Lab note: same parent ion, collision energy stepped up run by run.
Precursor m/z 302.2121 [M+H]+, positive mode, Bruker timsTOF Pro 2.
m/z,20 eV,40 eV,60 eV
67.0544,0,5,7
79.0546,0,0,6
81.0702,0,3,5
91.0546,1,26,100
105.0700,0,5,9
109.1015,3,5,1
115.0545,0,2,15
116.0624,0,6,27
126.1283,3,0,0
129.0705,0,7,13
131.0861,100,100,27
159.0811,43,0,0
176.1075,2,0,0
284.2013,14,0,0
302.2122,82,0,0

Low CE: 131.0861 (C10H11+) most intense. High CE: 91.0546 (C7H7+) most intense.
Fragments	284.2013 C19H26NO+; 159.0811 C11H11O+; 131.0861 C10H11+; 129.0705 C10H9+; 116.0624 C9H8+; 115.0545 C9H7+; 91.0546 C7H7+
Formula	C19H27NO2
Name	N-{[(1S,3R)-3-(hydroxymethyl)cyclohexyl]methyl}-1-(2-methylphenyl)cyclopropane-1-carboxamide
Smiles	Cc1ccccc1C1(C(=O)NCC2CCCC(CO)C2)CC1
